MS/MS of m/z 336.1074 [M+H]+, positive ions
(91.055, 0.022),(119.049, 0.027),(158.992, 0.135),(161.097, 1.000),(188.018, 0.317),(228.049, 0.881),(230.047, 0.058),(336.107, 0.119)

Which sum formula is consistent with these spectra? C17H18FNO3S
Any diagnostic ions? 91.055 = benzyl/tropylium
Functional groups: methoxy; sulfonamide; benzene ring; pyrrolidine; aryl fluoride
Predicted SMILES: COc1ccccc1C1CCN(S(=O)(=O)c2ccccc2F)C1
What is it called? 1-(2-fluorobenzenesulfonyl)-3-(2-methoxyphenyl)pyrrolidine
Instrument: Bruker timsTOF Pro 2
Which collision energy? 20 eV
CCS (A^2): 166.8
